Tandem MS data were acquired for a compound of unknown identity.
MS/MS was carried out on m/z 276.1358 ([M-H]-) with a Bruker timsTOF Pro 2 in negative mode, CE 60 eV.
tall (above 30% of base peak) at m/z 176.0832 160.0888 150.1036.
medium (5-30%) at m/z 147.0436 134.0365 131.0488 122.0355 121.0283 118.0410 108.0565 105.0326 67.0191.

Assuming [M-H]-, subtracting the adduct gives 276.1358 + 1.0073 = 277.1431 Da for the neutral.
11 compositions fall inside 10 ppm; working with C14H19N3O3 (+1.6 ppm; RDBE 7).
The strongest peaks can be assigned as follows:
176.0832 C9H10N3O-, loss of C5H8O2
160.0888 C9H10N3-, loss of C5H8O3
150.1036 C8H12N3-, loss of C6H6O3
134.0365 C6H4N3O-, loss of C8H14O2
67.0191 C4H3O-, loss of C10H15N3O2
Q: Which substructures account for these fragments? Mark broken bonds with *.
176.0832 *C(=O)Nc1cc(C2CCCC2)[nH]n1
150.1036 *Nc1cc(C2CCCC2)[nH]n1
Top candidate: methyl 2-[(5-cyclopentyl-1H-pyrazol-3-yl)carbamoyl]cyclopropane-1-carboxylate, C14H19N3O3, SMILES COC(=O)C1CC1C(=O)Nc1cc(C2CCCC2)[nH]n1
